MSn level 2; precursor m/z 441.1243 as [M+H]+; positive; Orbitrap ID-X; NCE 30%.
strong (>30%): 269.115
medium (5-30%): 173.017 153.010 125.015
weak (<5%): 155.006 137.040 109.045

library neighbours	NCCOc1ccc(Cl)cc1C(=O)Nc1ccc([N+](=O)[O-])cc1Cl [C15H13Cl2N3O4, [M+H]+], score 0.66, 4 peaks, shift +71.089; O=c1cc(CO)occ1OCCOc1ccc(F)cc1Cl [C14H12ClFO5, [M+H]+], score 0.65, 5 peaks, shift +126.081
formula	C21H18ClFN6O2
smiles	Cn1nccc1Nc1nccc(-c2ccn(C(CO)c3ccc(Cl)c(F)c3)c(=O)c2)n1
name	Ravoxertinib
